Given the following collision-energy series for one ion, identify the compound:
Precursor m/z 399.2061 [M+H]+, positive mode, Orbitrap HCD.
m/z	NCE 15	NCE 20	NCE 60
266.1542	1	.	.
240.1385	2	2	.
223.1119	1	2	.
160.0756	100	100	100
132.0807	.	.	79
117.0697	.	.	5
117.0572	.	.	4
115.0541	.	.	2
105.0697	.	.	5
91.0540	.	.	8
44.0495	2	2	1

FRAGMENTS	160.0756 C10H10NO+; 132.0807 C9H10N+
FORMULA	C26H26N2O2
SMILES	c1(CC(Cc2ccccc2)C(=O)NC(C)c2ccc3c(c2)CC(=O)N3)ccccc1
